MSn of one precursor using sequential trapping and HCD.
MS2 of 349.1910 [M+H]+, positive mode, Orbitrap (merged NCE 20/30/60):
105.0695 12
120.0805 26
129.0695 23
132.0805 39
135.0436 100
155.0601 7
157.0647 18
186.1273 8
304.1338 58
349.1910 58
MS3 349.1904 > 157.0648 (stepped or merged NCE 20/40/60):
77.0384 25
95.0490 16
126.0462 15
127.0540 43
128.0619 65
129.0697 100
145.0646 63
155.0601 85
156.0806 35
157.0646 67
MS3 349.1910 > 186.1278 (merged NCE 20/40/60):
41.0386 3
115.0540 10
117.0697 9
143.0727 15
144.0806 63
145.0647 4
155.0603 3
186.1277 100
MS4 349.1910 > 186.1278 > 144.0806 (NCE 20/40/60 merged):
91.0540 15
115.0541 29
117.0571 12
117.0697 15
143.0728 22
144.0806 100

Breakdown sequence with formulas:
C22H25N2O2+ -(C9H9NO2)-> C13H16N+ -(C3H6)-> C10H10N+
1. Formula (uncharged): C22H24N2O2
2. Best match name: (4-methoxyphenyl)(1-propyl-1,3,4,6-tetrahydro-5H-azepino[5,4,3-cd]indol-5-yl)methanone
3. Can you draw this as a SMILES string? CCCn1cc2c3c(cccc31)CN(C(=O)c1ccc(OC)cc1)CC2
